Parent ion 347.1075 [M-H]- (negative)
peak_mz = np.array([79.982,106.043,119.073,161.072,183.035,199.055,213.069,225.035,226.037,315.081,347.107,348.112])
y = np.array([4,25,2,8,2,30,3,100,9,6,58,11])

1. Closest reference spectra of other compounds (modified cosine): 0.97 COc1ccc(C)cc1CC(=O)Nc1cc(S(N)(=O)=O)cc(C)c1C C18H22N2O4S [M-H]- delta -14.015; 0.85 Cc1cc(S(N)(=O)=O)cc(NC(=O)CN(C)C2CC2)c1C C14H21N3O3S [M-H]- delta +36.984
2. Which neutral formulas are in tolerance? C17H20N2O4S (+1.1 ppm), C12H23F3N2O2S2 (-1.5 ppm), C9H24N4O6S2 (+3.0 ppm), C10H23ClFN4O4P (+5.3 ppm), C15H23ClFN2O2P (-6.3 ppm); 92 CHNOPSFCl formulas within 10 ppm
3. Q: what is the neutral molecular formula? C17H20N2O4S
4. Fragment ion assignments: 315.081 C16H15N2O3S-, 199.055 C8H11N2O2S-, 106.043 C7H6O-, 79.982 H2NO2S-
5. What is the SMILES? O=S(N)(=O)c1cc(C)c(C)c(NC(=O)Cc2ccccc2OC)c1
6. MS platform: Bruker timsTOF Pro 2
7. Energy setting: stepped 20/40/60 eV
8. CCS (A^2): 185.0
